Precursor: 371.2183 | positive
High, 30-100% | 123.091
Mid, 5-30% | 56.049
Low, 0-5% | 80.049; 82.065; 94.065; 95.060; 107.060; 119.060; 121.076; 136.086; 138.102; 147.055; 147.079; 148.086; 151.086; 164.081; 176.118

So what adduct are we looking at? [M+H]+
Which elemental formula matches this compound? C19H26N6O2
Anyone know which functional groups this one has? amide; lactam; pyrazole
Which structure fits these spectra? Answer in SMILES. Cc1nn(C)c(C)c1CC(=O)NC1CC(=O)N(C2CC2)C1c1ccnn1C
Which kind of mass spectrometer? Orbitrap ID-X
Which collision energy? NCE 60
